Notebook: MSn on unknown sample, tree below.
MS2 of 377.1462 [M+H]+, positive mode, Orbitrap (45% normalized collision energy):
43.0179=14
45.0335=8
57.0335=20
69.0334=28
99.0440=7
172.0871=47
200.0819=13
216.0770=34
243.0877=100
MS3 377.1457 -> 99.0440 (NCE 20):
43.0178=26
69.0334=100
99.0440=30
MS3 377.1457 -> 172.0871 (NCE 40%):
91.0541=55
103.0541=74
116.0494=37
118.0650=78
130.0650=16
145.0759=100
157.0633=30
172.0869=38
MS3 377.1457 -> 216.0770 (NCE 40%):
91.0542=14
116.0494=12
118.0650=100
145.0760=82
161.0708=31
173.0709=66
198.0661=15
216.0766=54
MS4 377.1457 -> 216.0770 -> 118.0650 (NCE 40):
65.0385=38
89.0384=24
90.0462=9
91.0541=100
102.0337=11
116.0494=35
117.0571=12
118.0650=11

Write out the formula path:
C17H21N4O6+ -(C12H14N4O4)-> C5H7O2+
Question: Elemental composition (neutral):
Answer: C17H20N4O6
Question: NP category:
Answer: Alkaloids > Pseudoalkaloids
Question: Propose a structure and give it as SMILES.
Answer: Cc1cc2nc3c(=O)[nH]c(=O)nc-3n(CC(O)C(O)C(O)CO)c2cc1C
Question: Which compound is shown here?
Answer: riboflavin
Question: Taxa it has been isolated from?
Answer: Eremothecium gossypii, Homo sapiens, Formica polyctena, Escherichia coli and 3 more
